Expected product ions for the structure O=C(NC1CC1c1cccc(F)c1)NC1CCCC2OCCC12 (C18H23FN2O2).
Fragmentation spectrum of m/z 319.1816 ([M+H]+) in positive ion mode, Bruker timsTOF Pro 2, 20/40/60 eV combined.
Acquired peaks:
large, >30% | 109.045, 135.061, 152.088, 319.182
medium, 5-30% | 79.054, 107.086, 115.055, 142.123
CCS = 176.3
